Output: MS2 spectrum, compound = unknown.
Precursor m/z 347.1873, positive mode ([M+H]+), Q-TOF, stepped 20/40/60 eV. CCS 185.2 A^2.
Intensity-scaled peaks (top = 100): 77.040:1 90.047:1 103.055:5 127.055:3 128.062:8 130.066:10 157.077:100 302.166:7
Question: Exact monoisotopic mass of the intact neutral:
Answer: 346.1794
Question: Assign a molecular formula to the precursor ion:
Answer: C21H23N4O+
Question: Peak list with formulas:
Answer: 157.077 C10H9N2+, 130.066 C9H8N+, 128.062 C10H8+
Question: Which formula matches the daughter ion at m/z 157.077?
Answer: C10H9N2+
Question: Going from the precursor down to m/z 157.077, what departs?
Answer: C11H14N2O
Question: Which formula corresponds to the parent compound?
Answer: C21H22N4O
Question: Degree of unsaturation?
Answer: 13
Question: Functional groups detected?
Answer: amide; aniline nitrogen; benzene ring; pyrazole
Question: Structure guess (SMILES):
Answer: c1cc(-n2cccn2)ccc1CN1c2ccccc2C(C(N)=O)CC1C
Question: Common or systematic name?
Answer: 2-methyl-1-{[4-(1H-pyrazol-1-yl)phenyl]methyl}-1,2,3,4-tetrahydroquinoline-4-carboxamide
